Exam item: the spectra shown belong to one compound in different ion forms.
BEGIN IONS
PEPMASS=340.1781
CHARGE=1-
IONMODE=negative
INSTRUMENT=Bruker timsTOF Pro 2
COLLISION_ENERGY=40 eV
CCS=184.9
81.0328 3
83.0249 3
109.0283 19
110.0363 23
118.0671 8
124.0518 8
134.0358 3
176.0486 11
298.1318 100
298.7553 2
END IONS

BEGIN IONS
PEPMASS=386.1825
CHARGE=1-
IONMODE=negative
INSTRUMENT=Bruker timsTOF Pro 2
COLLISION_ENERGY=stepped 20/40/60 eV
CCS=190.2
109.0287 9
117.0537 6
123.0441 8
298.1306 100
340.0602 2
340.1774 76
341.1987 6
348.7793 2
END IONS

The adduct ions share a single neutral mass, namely 341.1854 from 340.1781 as [M-H]-, 341.1843 from 386.1825 as [M+HCOO]-.
formula	C18H23N5O2
fragments	from the [M+HCOO]- precursor, 340.1774 C18H22N5O2-; 298.1306 C15H16N5O2-
smiles	CC(C)Oc1nccnc1NCC1CC(=O)N(C)C1c1ccncc1
